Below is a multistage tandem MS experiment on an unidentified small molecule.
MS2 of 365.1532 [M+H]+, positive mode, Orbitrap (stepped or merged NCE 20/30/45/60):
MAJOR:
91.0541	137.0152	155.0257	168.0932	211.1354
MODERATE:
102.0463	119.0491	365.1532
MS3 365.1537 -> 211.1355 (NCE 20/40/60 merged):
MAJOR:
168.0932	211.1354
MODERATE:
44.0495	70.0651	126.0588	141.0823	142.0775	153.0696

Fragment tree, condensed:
C18H23ClFN4O+ -(C8H7ClO)-> C10H16FN4+
What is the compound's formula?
C18H22ClFN4O
Give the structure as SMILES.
CCc1ncnc(N2CCN(C(CO)c3ccc(Cl)cc3)CC2)c1F
